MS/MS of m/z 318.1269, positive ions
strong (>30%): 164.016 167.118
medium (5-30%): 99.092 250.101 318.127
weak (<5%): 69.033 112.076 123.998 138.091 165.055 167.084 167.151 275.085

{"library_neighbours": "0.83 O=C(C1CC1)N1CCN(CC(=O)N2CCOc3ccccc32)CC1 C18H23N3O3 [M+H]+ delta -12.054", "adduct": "[M+H]+", "formula": "C16H19N3O2S", "groups": "amide; tertiary amine; piperazine; furan; thiazole", "smiles": "O=C(C1CC1)N1CCN(Cc2nc(-c3ccco3)cs2)CC1", "instrument": "Orbitrap ID-X", "collision_energy": "NCE 30%"}
